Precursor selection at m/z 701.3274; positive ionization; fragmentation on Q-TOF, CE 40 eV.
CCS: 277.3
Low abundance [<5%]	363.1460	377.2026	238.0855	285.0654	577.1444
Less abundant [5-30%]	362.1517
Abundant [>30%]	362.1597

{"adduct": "[2M+Na]+", "formula": "C18H21N5O2", "precursor_ion": "C36H42N10NaO4+", "fragments": "362.1597 C18H21N5NaO2+", "rdbe": "11", "smiles": "CCc1ccccc1N1CC(C(=O)N2CCCn3ncnc32)CC1=O", "name": "1-(2-ethylphenyl)-4-{4H,5H,6H,7H-[1,2,4]triazolo[1,5-a]pyrimidine-4-carbonyl}pyrrolidin-2-one"}
